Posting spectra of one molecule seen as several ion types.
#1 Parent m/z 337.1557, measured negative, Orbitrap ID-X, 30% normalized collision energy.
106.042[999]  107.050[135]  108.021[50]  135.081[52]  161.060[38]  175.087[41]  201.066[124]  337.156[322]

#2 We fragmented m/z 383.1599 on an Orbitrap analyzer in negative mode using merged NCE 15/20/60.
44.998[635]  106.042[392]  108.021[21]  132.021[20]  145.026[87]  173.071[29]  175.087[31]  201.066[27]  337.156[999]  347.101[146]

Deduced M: 338.1630 from 337.1557 as [M-H]-, 338.1617 from 383.1599 as [M+HCOO]-.
Empirical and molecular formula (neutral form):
C20H22N2O3
Which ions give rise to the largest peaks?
from the [M+HCOO]- precursor, 175.087 C10H11N2O-, 106.042 C7H6O-
Which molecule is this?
2-(4-ethoxyphenyl)-N-[3-(2-oxopyrrolidin-1-yl)phenyl]acetamide
Q: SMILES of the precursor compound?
CCOc1ccc(CC(=O)Nc2cccc(N3CCCC3=O)c2)cc1
